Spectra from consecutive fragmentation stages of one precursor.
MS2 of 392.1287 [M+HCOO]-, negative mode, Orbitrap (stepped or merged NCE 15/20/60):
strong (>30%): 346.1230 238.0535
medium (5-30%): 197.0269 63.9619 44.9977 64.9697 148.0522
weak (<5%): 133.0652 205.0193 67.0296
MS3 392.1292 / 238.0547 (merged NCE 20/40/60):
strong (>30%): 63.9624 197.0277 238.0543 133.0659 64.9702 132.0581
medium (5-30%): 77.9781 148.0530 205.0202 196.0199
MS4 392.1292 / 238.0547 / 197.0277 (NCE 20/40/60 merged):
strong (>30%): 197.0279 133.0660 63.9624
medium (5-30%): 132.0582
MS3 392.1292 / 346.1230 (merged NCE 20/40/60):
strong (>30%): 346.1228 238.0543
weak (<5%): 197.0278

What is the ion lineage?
C18H22N3O5S-, minus C7H10N2O2 gives C11H12NO3S-, minus C2H3N gives C9H9O3S-
C18H22N3O5S-, minus CH2O2 gives C17H20N3O3S-
Provide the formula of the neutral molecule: C17H21N3O3S
What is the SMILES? S(=O)(=O)(NC1CC(Cn2cccn2)C1)c1ccc2c(c1)CC(C)O2
